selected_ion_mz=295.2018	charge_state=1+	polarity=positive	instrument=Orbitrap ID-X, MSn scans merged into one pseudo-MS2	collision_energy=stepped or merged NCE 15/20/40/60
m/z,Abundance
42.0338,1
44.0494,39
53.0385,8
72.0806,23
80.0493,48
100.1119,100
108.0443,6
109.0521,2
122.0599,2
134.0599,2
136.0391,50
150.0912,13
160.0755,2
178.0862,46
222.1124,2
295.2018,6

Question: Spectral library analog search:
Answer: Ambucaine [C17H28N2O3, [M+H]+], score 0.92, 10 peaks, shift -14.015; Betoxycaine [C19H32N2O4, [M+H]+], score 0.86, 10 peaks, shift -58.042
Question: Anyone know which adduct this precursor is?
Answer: [M+H]+
Question: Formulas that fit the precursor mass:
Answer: C16H26N2O3 (+0.6 ppm), C14H28F2N2S (+1.4 ppm), C11H27ClN6O (+3.5 ppm); 6 CHNOPSFCl formulas within 5 ppm
Question: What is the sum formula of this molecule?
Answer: C16H26N2O3
Question: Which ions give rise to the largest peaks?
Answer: 136.0391 C7H6NO2+, 100.1119 C6H14N+, 80.0493 C5H6N+
Question: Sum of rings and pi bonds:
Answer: 5
Question: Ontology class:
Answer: Benzoic acids and derivatives
Question: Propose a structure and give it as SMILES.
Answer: CCCOc1cc(N)ccc1C(=O)OCCN(CC)CC
Question: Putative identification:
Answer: Propoxycaine
